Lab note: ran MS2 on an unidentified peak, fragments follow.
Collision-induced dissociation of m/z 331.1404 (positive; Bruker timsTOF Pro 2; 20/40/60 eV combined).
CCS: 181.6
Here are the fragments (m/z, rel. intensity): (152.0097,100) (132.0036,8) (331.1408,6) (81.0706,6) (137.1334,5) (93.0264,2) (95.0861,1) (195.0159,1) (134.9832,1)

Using [M+H]+, the arithmetic 331.1404 - 1.0073 gives 330.1331 Da for M.
Mass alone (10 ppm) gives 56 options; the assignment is C14H20F2N4OS, error +1.6 ppm, RDBE 6.
Peak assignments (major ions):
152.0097 C3H4F2N3S+, loss of C11H17NO
137.1334 C10H17+, loss of C4H4F2N4OS
81.0706 C6H9+, loss of C8H12F2N4OS
Observed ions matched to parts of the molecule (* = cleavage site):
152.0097 *Nc1nnc(C(F)F)s1
137.1334 *C1CC2CCC1(C)C2(C)C
Final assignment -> 1-[5-(difluoromethyl)-1,3,4-thiadiazol-2-yl]-3-{1,7,7-trimethylbicyclo[2.2.1]heptan-2-yl}urea, C14H20F2N4OS, CC1(C)C2CCC1(C)C(NC(=O)Nc1nnc(C(F)F)s1)C2
